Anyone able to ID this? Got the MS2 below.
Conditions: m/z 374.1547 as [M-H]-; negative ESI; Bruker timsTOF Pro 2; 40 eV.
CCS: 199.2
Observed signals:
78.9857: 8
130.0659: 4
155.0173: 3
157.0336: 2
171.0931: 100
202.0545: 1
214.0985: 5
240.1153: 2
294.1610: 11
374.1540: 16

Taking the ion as [M-H]-, the neutral mass is 374.1547 + 1.0073 = 375.1620 Da.
Even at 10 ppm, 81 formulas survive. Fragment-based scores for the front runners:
C19H25N3O3S +0.8 ppm, 100%
C17H30NO4PS -3.6 ppm, 100%
C13H26N7O2PS +3.6 ppm, 100%
Rather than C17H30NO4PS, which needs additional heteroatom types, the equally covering C19H25N3O3S is selected (+0.8 ppm, RDBE 9).
Candidate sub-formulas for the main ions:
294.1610 C18H20N3O-, loss of CH4O2S
214.0985 C12H12N3O-, loss of C7H12O2S
171.0931 C11H11N2-, loss of C8H13NO3S
78.9857 CH3O2S-, loss of C18H21N3O
Solution: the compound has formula C19H25N3O3S and SMILES Cc1ccc(-c2cc(C(=O)NC3CCC(S(C)(=O)=O)CC3)[nH]n2)cc1C.
A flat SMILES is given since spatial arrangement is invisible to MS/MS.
